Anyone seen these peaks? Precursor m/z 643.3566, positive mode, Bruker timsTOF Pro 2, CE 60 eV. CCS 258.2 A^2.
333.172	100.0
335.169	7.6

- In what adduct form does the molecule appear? [2M+Na]+
- Neutral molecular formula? C15H26N4OS
